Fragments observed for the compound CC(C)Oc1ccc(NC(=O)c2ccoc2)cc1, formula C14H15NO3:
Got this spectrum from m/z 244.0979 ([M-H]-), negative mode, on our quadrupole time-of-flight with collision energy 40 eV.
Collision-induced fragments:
107.0384: 100 (C6H5NO-); 134.0240: 56 (C7H4NO2-); 201.0414: 9; 172.0416: 3 (C10H6NO2-)
CCS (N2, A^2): 161.6
